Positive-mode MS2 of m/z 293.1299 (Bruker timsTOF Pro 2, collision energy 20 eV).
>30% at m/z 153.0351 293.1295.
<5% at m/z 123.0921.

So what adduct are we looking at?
[M+H]+
What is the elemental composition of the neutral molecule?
C15H17FN2O3
Fragment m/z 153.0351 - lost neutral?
C7H12N2O
Write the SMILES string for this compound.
O=C1NCC2C1CCCN2C(=O)c1ccc(CO)c(F)c1
